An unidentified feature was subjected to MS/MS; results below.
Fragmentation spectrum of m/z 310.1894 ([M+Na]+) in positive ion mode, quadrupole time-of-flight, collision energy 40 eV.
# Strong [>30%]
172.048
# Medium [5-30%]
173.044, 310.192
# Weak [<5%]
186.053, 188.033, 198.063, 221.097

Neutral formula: C17H25N3O. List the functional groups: amide. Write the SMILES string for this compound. Cc1ccc(C(=O)N2CC3(CCCCC3)C2C(C)C)nn1.
